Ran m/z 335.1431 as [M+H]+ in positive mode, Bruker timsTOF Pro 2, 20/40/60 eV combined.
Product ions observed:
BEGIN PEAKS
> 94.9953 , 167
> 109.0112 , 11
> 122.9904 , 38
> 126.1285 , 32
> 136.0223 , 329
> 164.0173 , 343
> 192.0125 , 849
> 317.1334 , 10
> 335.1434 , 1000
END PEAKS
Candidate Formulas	C7H18ClF3N10 (+0.5 ppm), C17H22N2O3S (+2.1 ppm), C10H25ClFN4O3P (+6.4 ppm), C10H19FN8O2S (+6.7 ppm); 63 CHNOPSFCl formulas within 10 ppm
Formula	C17H22N2O3S
Fragments	192.0125 C9H6NO2S+; 164.0173 C8H6NOS+; 136.0223 C7H6NS+
Rdbe	8
Smiles	CCCC1(CO)CCN(C(=O)c2coc(-c3csc(C)n3)c2)C1
